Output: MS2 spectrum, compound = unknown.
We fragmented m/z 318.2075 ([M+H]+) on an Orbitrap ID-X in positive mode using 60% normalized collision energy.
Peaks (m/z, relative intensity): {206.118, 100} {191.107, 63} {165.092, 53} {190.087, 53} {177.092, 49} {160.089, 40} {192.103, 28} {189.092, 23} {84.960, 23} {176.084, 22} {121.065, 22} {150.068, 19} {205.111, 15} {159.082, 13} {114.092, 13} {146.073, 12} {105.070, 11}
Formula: C19H27NO3
Smiles: COc1cc2c(cc1OC)C1C(CC(C)C)C(=O)CCN1CC2
